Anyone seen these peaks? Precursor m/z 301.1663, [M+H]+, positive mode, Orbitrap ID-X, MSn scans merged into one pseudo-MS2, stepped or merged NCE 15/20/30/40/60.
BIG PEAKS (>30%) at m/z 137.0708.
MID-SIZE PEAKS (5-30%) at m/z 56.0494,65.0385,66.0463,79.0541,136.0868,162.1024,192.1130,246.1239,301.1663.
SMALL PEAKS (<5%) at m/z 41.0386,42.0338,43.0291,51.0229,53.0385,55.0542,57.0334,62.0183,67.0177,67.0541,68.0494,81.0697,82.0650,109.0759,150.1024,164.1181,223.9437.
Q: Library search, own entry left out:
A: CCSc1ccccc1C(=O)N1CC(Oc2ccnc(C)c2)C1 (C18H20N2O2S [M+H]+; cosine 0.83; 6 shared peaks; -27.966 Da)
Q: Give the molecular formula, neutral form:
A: C16H20N4O2
Q: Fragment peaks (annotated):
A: 192.1130 C10H14N3O+; 162.1024 C9H12N3+; 137.0708 C7H9N2O+; 136.0868 C7H10N3+; 56.0494 C3H6N+
Q: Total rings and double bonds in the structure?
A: 9
Q: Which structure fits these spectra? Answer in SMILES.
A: Cc1cc(OC2CN(C(=O)c3c(C)nn(C)c3C)C2)ccn1
